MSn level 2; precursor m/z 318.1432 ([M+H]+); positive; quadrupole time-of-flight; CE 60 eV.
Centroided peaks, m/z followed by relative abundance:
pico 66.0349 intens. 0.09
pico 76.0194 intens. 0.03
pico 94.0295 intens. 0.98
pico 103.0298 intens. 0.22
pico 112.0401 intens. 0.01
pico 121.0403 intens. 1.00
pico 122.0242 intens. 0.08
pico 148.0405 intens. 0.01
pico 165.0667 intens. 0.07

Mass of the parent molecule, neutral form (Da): 317.1351
Give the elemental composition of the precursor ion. C14H19F3N3O2+
Product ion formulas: 165.0667 C8H9N2O2+; 122.0242 C6H4NO2+
Give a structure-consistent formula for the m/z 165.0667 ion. C8H9N2O2+
Seeing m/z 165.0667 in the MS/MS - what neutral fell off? C6H10F3N
Top-ranked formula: C14H18F3N3O2
Hydrogen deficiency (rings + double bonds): 6
What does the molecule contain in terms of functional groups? amide, tertiary amine, pyridine, piperazine, trifluoromethyl
Top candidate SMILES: CC1(C)CN(CC(F)(F)F)CCN1C(=O)c1cccc(=O)[nH]1
